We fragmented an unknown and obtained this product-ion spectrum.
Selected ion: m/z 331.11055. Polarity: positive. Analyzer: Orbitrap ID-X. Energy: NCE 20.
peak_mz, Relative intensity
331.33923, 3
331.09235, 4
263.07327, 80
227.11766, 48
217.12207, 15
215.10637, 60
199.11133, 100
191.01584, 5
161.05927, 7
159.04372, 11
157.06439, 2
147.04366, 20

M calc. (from [M+H]+): 331.11055 - 1.0073 = 330.1033 Da
Entry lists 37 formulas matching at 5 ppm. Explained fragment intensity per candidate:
C11H19N6O2PS +1.5 ppm, 77%
C17H18N2O3S -1.6 ppm, 100%
C8H20FN6O3PS -2.0 ppm, 100%
C9H20ClFN6O2S -2.5 ppm, 94%
C8H17F2N6O4P +4.8 ppm, 99%
Parsimony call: C17H18N2O3S (-1.6 ppm, RDBE 10) beats C8H20FN6O3PS, which covers the fragments equally but needs more heteroatom kinds.
Major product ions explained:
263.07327 C14H15O3S+, loss of C3H4N2
191.01584 C10H7O2S+, loss of C7H12N2O
Substructure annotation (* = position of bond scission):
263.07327 *S(=O)(=O)c1ccc2cc(OCCCC)ccc2c1
191.01584 *c1ccc2cc(S(*)(=O)=O)ccc2c1
What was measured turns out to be CCCCOc1ccc2cc(S(=O)(=O)n3cccn3)ccc2c1, i.e. C17H18N2O3S.
